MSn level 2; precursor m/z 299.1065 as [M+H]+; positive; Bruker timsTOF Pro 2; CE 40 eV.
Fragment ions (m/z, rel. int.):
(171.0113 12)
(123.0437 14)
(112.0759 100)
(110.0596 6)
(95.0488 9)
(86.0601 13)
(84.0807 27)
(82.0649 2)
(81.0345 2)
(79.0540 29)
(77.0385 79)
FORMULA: C13H18N2O4S
GROUPS: lactam, methoxy, sulfonamide, benzene ring
SMILES: COc1ccccc1S(=O)(=O)NC1CCN(C)C(=O)C1
